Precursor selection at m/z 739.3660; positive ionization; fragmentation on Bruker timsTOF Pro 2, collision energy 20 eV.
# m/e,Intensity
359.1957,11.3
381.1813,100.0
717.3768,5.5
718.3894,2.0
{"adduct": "[2M+Na]+", "formula": "C20H26N2O4"}
